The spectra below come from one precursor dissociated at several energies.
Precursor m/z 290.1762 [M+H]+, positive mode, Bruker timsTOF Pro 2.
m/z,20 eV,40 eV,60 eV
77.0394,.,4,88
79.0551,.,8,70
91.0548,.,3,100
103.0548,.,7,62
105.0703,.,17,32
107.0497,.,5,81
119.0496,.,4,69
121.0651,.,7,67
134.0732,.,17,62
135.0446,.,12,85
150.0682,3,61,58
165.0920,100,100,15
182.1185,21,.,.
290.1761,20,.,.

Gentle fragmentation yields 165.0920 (C10H13O2+) as the main ion, while stronger fragmentation makes 91.0548 (C7H7+) the main ion.
{"fragments": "182.1185 C10H16NO2+; 165.0920 C10H13O2+; 150.0682 C9H10O2+; 135.0446 C8H7O2+; 134.0732 C9H10O+; 121.0651 C8H9O+; 119.0496 C8H7O+; 107.0497 C7H7O+", "formula": "C17H23NO3", "smiles": "COc1ccc(CCNC(=O)CC2C=CCC2)cc1OC"}
